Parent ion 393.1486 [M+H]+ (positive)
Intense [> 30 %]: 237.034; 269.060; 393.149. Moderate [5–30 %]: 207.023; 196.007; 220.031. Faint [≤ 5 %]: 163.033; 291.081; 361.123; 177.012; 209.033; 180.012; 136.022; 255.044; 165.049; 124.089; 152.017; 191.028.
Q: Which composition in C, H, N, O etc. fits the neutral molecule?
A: C19H24N2O5S
Q: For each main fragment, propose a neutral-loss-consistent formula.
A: 291.081 C14H15N2O3S+; 163.033 C8H7N2S+
Q: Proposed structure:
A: COCc1nc(OC)c2c(C)c(C(=O)OC3C4CCOC4C3(C)C)sc2n1
Q: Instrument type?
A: Bruker timsTOF Pro 2
Q: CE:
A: 20/40/60 eV combined
Q: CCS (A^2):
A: 198.1
